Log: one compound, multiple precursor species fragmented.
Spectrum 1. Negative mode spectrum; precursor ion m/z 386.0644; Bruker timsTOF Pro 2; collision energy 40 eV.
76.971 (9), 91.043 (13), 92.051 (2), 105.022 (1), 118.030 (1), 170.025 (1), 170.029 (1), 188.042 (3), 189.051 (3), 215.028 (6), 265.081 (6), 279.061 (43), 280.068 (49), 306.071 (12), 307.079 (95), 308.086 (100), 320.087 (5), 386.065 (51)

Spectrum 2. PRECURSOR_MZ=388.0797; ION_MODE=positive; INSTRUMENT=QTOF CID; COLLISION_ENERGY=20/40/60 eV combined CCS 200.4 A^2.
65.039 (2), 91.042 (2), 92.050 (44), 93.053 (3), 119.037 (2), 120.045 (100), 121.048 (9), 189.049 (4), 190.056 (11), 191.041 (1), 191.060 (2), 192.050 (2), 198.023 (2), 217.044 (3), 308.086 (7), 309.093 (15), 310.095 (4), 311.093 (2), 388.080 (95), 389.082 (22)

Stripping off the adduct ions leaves 387.0717 from 386.0644 as [M-H]-, 387.0724 from 388.0797 as [M+H]+.
{"formula": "C18H17N3O3S2", "fragments": "from the [M+H]+ precursor, 309.093 C17H15N3OS+, 308.086 C17H14N3OS+, 190.056 C10H10N2S+, 120.045 C7H6NO+, 92.050 C6H6N+", "smiles": "CS(=O)(=O)Nc1cccc(C(=O)Nc2ccc3nc(C4CC4)sc3c2)c1"}
